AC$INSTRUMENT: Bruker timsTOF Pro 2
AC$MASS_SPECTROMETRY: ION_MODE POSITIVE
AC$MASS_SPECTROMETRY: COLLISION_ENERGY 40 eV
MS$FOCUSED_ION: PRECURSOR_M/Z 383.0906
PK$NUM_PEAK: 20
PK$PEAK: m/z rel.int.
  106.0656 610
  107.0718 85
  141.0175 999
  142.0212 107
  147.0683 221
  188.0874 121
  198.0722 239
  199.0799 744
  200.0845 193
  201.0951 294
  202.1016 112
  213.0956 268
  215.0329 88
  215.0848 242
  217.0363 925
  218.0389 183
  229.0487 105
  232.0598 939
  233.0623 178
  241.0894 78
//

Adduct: [M+H]+
Formula: C17H19FN2O3S2
Groups: amide; sulfonamide; thioether; benzene ring; aryl fluoride
Name: N-[3-(dimethylsulfamoyl)-4-methylphenyl]-2-[(2-fluorophenyl)sulfanyl]acetamide
Smiles: c1cccc(SCC(=O)Nc2ccc(C)c(S(=O)(=O)N(C)C)c2)c1F
